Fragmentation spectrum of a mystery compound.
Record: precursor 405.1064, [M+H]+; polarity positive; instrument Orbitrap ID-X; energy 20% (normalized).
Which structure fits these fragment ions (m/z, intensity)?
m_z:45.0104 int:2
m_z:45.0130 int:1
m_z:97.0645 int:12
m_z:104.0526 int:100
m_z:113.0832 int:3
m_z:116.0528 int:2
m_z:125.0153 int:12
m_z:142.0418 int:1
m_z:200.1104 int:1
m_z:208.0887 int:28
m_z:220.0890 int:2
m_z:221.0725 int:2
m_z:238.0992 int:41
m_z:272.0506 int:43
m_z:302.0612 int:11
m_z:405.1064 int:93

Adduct [M+H]+ -> M = 405.1064 - 1.0073 = 404.0991 Da
Formula: C17H25ClN2O3S2, -1.0 ppm, RDBE 6 (one of 101 candidates at 5 ppm).
Fragment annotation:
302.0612 C13H17ClNO3S+, loss of C4H9NS
272.0506 C12H15ClNO2S+, loss of C5H11NOS
125.0153 C7H6Cl+, loss of C10H20N2O3S2; chlorobenzyl
104.0526 C4H10NS+, loss of C13H16ClNO3S
97.0645 C6H9O+, loss of C11H17ClN2O2S2
Bond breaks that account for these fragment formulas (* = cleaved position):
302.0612 *C1(CNS(=O)(=O)Cc2ccccc2Cl)CCOCC1
125.0153 *Cc1ccccc1Cl
104.0526 *N1CCSCC1
97.0645 *CC1(*)CCOCC1
Annotation: O=S(=O)(Cc1ccccc1Cl)NCC1(N2CCSCC2)CCOCC1, C17H25ClN2O3S2
